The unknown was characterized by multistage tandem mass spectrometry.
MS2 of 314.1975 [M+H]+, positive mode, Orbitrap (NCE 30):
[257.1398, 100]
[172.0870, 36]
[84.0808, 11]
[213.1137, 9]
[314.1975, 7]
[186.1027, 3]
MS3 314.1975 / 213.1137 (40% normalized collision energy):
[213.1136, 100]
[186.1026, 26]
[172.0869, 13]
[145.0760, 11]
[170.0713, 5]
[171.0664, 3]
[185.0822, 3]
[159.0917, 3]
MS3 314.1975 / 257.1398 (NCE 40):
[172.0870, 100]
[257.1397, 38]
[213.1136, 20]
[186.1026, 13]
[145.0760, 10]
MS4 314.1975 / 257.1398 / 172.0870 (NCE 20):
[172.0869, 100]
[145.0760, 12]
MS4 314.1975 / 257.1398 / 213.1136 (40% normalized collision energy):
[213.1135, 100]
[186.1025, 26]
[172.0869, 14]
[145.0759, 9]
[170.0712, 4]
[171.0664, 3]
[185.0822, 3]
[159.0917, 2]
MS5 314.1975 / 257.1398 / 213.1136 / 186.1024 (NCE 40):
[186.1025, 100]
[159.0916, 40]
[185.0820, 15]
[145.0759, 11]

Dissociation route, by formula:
C17H24N5O+, minus C5H11NO gives C12H13N4+
C17H24N5O+, minus C3H7N gives C14H17N4O+, minus C4H7NO gives C10H10N3+
C17H24N5O+, minus C3H7N gives C14H17N4O+, minus C2H4O gives C12H13N4+, minus CHN gives C11H12N3+
Question: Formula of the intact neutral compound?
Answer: C17H23N5O
Question: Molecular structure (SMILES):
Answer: CN1CCN(c2nc3ccccc3nc2N2CCOCC2)CC1
